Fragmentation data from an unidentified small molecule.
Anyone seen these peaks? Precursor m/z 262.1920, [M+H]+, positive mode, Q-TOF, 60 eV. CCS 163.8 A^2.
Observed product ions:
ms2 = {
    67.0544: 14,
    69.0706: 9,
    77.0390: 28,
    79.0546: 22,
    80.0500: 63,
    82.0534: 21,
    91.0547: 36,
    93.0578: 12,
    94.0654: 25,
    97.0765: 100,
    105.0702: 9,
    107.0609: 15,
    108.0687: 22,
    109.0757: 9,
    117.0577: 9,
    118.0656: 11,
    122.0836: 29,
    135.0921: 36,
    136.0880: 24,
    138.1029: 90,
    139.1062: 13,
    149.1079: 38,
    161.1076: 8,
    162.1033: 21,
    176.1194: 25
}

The [M+H]+ assignment implies a neutral mass of 262.1920 - 1.0073 = 261.1847 Da.
5 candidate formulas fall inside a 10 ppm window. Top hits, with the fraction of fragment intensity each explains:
C12H24FN3O2 -2.0 ppm, 24%
C15H23N3O +2.3 ppm, 98%
C8H20FN9 +8.2 ppm, 75%
Scoring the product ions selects C15H23N3O (mass error +2.3 ppm, RDBE 6).
Formulas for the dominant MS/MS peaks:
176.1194 C10H14N3+, loss of C5H10O
138.1029 C7H12N3+, loss of C8H12O
136.0880 C7H10N3+, loss of C8H14O
135.0921 C8H11N2+, loss of C7H13NO
108.0687 C6H8N2+, loss of C9H16NO
94.0654 C6H8N+, loss of C9H16N2O
91.0547 C7H7+, loss of C8H17N3O
79.0546 C6H7+, loss of C9H17N3O
77.0390 C6H5+, loss of C9H19N3O
Formula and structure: C15H23N3O; Cc1cc(N(C)C2C3CCOC3C2(C)C)nc(C)n1
